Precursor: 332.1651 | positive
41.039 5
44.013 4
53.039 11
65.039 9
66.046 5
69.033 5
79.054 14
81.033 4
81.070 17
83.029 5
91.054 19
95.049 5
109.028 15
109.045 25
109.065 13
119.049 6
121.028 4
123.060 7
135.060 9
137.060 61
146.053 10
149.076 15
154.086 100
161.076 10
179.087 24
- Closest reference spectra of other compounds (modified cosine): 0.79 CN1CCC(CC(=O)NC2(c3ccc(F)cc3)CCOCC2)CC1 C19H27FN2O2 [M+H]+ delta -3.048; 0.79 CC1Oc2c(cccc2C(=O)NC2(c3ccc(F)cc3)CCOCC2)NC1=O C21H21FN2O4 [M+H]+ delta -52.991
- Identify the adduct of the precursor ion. [M+H]+
- Formulas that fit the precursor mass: C19H22FNO3 (-1.7 ppm), C17H22ClN5 (+4.4 ppm), C13H27ClFNO5 (+5.0 ppm); 22 CHNOPSFCl formulas within 5 ppm
- Which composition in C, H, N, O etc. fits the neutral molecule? C19H22FNO3
- Write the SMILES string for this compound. CC(C)c1ccoc1C(=O)NC1(c2cccc(F)c2)CCOCC1
- Instrument: Orbitrap ID-X, MSn scans merged into one pseudo-MS2
- Collision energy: NCE 15/20/40/60 merged
